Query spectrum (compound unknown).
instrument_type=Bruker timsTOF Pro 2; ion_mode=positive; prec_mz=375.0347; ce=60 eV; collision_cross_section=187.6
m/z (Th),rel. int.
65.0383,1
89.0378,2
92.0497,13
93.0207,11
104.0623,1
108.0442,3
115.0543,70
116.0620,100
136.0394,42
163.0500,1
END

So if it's [M+H]+, the molecule itself is 375.0347 - 1.0073 = 374.0274 Da.
The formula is C17H15BrN2O3 (+2.2 ppm, RDBE 11).
Product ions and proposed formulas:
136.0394 C7H6NO2+, loss of C10H10BrNO
116.0620 C9H8+, loss of C8H8BrN2O3
115.0543 C9H7+, loss of C8H9BrN2O3
108.0442 C6H6NO+, loss of C11H10BrNO2
93.0207 C5H3NO+, loss of C12H13BrNO2
92.0497 C6H6N+, loss of C11H10BrNO3
All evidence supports C17H15BrN2O3 with the connectivity c1(C(=O)NC2(c3ccc(Br)cc3)CC2)ccc(C(=O)OC)cn1.
